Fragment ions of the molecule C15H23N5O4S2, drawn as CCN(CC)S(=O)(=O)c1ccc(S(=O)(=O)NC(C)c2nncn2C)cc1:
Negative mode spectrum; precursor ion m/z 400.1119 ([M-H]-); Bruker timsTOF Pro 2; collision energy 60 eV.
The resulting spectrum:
peak_mz:63.9629 | h:4 | annotation:O2S-
peak_mz:90.0481 | h:41
peak_mz:106.0428 | h:16
peak_mz:108.0221 | h:11
peak_mz:117.0585 | h:9
peak_mz:133.0528 | h:10
peak_mz:136.0441 | h:9 | annotation:C4H10NO2S-
peak_mz:139.9940 | h:46
peak_mz:154.0101 | h:87
peak_mz:158.0725 | h:15
peak_mz:165.9963 | h:4
peak_mz:181.0206 | h:100
peak_mz:195.0252 | h:4
peak_mz:212.0757 | h:4 | annotation:C10H14NO2S-
peak_mz:228.0710 | h:7
peak_mz:264.0694 | h:23
CCS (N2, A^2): 189.2
